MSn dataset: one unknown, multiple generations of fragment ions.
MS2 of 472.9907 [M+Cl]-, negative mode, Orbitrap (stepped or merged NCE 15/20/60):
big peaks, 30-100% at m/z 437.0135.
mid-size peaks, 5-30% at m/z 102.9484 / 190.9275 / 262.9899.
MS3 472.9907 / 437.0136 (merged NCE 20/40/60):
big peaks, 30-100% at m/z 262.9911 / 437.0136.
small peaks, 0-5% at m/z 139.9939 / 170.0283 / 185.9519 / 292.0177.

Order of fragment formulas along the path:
C19H16Cl3N2O4S-, minus ClH gives C19H15Cl2N2O4S-
Question: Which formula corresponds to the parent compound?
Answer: C19H16Cl2N2O4S
Question: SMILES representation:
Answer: CN(Cc1ccco1)S(=O)(=O)c1ccc(C(=O)Nc2cc(Cl)ccc2Cl)cc1
